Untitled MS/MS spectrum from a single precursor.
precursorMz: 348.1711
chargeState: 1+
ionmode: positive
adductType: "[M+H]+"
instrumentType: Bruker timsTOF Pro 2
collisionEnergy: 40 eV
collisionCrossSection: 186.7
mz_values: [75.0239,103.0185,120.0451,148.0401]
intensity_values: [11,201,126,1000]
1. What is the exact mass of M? 347.1634
2. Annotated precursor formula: C21H22N3O2+
3. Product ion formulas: 148.0401 C8H6NO2+; 120.0451 C7H6NO+; 103.0185 C7H3O+
4. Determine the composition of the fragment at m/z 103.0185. C7H3O+
5. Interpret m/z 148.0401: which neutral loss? C13H16N2
6. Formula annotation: C21H21N3O2
7. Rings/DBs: 13
8. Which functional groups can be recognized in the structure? amide, benzene ring, indole, piperidine
9. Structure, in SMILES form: NC(=O)c1ccc(C(=O)N2CCC(c3cc4ccccc4[nH]3)CC2)cc1
